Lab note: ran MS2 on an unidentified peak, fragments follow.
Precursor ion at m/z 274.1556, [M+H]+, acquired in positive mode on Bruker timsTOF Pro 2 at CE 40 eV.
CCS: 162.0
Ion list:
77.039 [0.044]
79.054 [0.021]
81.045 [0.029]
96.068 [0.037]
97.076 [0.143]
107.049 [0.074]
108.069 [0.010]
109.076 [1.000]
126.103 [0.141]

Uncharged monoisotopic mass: 273.1477. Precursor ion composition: C15H20N3O2+. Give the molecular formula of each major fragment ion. 126.103 C6H12N3+; 109.076 C6H9N2+; 97.076 C5H9N2+. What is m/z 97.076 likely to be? C5H9N2+. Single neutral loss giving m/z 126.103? C9H8O2. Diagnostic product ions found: 77.039 = phenyl. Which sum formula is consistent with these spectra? C15H19N3O2. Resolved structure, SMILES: Cn1ccnc1CCNC(=O)CCOc1ccccc1.
